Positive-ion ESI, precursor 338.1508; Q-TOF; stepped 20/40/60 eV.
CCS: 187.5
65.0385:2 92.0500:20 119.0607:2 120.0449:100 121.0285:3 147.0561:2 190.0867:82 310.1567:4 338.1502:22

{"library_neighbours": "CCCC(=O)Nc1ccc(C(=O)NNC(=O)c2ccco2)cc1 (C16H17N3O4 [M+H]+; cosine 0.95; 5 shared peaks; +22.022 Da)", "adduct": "[M+H]+", "formula": "C19H19N3O3", "fragments": "190.0867 C11H12NO2+, 120.0449 C7H6NO+, 92.0500 C6H6N+", "smiles": "CCCC(=O)Nc1ccc(C(=O)N2CC(=O)Nc3ccccc32)cc1"}
